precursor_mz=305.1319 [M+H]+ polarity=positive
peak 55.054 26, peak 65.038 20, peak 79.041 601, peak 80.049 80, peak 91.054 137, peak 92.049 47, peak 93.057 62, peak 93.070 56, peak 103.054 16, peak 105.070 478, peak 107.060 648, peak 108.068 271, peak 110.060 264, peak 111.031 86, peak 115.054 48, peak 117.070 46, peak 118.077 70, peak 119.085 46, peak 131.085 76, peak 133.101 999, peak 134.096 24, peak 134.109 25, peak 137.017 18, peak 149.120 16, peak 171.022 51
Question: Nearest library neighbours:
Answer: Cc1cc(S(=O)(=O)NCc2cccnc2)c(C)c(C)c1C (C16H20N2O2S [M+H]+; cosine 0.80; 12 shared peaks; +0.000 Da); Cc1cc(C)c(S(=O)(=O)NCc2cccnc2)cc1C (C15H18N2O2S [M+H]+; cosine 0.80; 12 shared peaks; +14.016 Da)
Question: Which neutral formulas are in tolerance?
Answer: C16H20N2O2S (+0.2 ppm), C14H14F2N6 (-0.6 ppm), C12H23ClF2O4 (-2.2 ppm); 21 CHNOPSFCl formulas within 5 ppm
Question: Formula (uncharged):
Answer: C16H20N2O2S
Question: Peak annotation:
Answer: 133.101 C10H13+, 107.060 C6H7N2+, 79.041 C5H5N+
Question: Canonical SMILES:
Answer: Cc1cc(C)c(C)c(S(=O)(=O)NCc2ccccn2)c1C
Question: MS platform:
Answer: Orbitrap ID-X
Question: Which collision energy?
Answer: 60% (normalized)
